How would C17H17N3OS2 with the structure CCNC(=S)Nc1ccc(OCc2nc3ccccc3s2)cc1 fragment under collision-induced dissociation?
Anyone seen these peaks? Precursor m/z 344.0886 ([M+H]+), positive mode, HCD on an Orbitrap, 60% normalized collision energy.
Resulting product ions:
**dominant (over 30%)** 148.0214 [C8H6NS+]; 149.0292 [C8H7NS+]; 108.0440 [C6H6NO+]; 109.0519 [C6H7NO+]
**intermediate (5 to 30%)** 150.0370 [C8H8NS+]; 59.9899 [CH2NS+]; 88.0212 [C3H6NS+]; 80.0491 [C5H6N+]; 46.0649 [C2H8N+]; 44.9791 [CHS+]; 135.0551; 104.0491 [C7H6N+]
